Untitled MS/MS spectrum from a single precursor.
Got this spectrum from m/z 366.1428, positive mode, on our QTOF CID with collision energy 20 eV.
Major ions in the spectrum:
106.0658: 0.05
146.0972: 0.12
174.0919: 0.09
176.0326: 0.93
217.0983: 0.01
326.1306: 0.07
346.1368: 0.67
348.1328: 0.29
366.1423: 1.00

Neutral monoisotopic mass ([M+H]+): 366.1428 - 1.0073 = 365.1355 Da
formula_candidates=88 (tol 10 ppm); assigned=C18H18F3N3O2; error=+1.1 ppm; rdbe=10
Peak-by-peak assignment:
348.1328 C18H17F3N3O+, loss of water (H2O)
346.1368 C18H18F2N3O2+, loss of hydrogen fluoride (FH)
326.1306 C18H17FN3O2+, loss of F2H2
176.0326 C7H5F3NO+, loss of C11H14N2O
174.0919 C11H12NO+, loss of C7H7F3N2O
Bond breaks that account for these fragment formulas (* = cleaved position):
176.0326 *C(=O)c1cn(C)cc1C(F)(F)F
174.0919 *C1CCCN(c2ccccc2)C1=O
Answer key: 1-methyl-N-(2-oxo-1-phenylpiperidin-3-yl)-4-(trifluoromethyl)-1H-pyrrole-3-carboxamide (C18H18F3N3O2); SMILES Cn1cc(C(=O)NC2CCCN(c3ccccc3)C2=O)c(C(F)(F)F)c1
